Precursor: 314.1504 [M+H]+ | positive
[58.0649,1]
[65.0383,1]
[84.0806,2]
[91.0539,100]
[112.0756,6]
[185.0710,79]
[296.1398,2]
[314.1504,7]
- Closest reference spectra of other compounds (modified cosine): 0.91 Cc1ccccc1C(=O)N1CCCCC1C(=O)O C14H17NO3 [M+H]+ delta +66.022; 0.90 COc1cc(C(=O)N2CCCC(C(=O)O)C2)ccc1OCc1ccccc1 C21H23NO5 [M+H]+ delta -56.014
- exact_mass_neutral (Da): 313.1426
- Predicted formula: C17H19N3O3
- Motif-indicating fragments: 91.0539 = benzyl/tropylium, 84.0806 = tetrahydropyridinium (piperidine type)
- Degrees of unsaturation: 10
- Substructures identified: carboxylic acid, amide, benzene ring, piperidine, pyrazole
- Identify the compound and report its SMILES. O=C(O)C1CCCN(C(=O)c2cnn(Cc3ccccc3)c2)C1
- Instrument: Orbitrap ID-X
- CE: merged NCE 20/30/60
